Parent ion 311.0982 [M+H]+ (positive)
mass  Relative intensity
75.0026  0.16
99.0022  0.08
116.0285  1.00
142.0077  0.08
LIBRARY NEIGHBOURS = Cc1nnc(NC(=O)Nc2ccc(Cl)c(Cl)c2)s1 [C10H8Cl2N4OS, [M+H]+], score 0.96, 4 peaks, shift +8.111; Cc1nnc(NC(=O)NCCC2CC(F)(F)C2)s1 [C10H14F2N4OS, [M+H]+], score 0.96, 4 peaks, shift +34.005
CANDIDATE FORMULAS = C15H19ClN2OS (+0.8 ppm), C14H19N2O2PS (+1.4 ppm), C13H15FN4O2S (+3.1 ppm); 59 CHNOPSFCl formulas within 10 ppm
FORMULA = C13H15FN4O2S
PRECURSOR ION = C13H16FN4O2S+
RDBE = 8
SMILES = Cc1nnc(NC(=O)NCC(C)Oc2ccccc2F)s1
INSTRUMENT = Bruker timsTOF Pro 2
COLLISION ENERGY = 40 eV
